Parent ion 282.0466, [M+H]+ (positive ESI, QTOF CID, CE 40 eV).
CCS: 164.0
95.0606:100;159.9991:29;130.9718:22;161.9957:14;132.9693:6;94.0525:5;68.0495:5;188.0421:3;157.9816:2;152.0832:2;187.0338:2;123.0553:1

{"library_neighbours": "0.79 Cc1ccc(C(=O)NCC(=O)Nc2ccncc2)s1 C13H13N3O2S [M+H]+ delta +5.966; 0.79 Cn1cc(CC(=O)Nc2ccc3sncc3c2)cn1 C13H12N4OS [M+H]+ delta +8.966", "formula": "C12H12ClN3OS", "fragments": "159.9991 C6H7ClNS+; 130.9718 C5H4ClS+; 95.0606 C5H7N2+; 94.0525 C5H6N2+", "groups": "amide; thiophene; aryl chloride", "smiles": "Cc1cnc(C(=O)N(C)Cc2ccc(Cl)s2)cn1"}
